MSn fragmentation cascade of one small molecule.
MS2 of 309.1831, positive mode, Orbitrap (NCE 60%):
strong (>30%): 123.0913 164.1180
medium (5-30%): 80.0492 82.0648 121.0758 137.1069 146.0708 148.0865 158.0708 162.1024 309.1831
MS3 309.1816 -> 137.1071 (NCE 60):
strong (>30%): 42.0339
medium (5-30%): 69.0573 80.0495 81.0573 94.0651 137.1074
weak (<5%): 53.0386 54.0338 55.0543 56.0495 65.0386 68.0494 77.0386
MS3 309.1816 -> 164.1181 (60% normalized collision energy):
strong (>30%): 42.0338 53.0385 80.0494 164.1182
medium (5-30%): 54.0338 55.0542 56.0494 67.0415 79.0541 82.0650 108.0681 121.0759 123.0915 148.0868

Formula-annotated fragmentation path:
C17H21N6+ -(C8H7N3)-> C9H14N3+
{"adduct": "[M+H]+", "formula": "C17H20N6", "smiles": "Cc1nc(C)c(C)c(N2CCN(c3cnccc3C#N)CC2)n1"}
